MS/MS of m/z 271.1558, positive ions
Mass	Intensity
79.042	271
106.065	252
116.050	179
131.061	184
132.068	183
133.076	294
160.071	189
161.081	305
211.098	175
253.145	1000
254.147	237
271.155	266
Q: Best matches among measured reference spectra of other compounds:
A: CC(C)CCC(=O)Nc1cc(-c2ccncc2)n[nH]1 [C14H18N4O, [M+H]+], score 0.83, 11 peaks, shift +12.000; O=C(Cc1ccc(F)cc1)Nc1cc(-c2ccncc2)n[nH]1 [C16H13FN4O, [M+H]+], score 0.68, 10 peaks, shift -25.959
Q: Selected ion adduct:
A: [M+H]+
Q: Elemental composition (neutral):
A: C15H18N4O
Q: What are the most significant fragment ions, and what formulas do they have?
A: 253.145 C15H17N4+; 161.081 C8H9N4+; 79.042 C5H5N+
Q: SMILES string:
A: O=C(CC1CCCC1)Nc1cc(-c2ccncc2)n[nH]1
Q: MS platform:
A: Bruker timsTOF Pro 2
Q: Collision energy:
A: 40 eV
Q: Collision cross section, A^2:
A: 174.2
